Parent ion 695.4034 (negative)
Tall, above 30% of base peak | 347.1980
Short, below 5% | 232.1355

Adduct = [2M-H]-
Formula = C19H28N2O4
Name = 2-[(4-hydroxycyclohexyl)[(3-hydroxyphenyl)methyl]amino]-1-(morpholin-4-yl)ethan-1-one
Smiles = O=C(CN(Cc1cccc(O)c1)C1CCC(O)CC1)N1CCOCC1
Instrument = Bruker timsTOF Pro 2
Collision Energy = 40 eV
Ccs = 262.3
